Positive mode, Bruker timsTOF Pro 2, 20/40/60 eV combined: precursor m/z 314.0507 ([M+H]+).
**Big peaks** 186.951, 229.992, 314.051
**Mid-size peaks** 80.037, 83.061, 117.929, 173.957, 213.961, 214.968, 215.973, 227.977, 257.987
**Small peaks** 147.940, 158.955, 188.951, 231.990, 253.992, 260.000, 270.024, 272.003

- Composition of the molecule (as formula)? C12H16BrN3O2
- Identify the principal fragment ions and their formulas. 272.003 C9H11BrN3O2+; 257.987 C8H9BrN3O2+; 229.992 C7H9BrN3O+; 227.977 C7H7BrN3O+; 213.961 C6H5BrN3O+; 186.951 C5H4BrN2O+; 83.061 C4H7N2+; 80.037 C4H4N2+
- What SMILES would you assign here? c1(N2CCOC(C3CC3)C2)ncc(Br)c(OC)n1
